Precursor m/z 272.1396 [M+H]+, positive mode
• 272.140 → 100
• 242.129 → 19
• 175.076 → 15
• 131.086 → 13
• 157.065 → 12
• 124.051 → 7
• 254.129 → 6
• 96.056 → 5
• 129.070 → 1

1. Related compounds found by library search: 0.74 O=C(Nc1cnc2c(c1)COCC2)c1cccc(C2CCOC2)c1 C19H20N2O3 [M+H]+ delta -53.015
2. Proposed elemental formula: C15H17N3O2
3. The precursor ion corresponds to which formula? C15H18N3O2+
4. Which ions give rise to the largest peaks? 254.129 C15H16N3O+; 242.129 C14H16N3O+; 175.076 C11H11O2+; 157.065 C11H9O+; 131.086 C10H11+; 124.051 C5H6N3O+; 96.056 C4H6N3+
5. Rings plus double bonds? 9
6. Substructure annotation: amide, benzene ring, pyrazole
7. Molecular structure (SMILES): c1c(C(=O)Nc2cnn(C)c2)cccc1C1CCOC1
8. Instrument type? Orbitrap ID-X
9. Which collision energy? 20% (normalized)
